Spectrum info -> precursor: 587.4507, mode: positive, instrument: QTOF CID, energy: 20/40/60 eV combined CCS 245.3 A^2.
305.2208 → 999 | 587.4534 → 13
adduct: [2M+Na]+
neutral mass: 282.2307
formula: C16H30N2O2
fragments: 305.2208 C16H30N2NaO2+
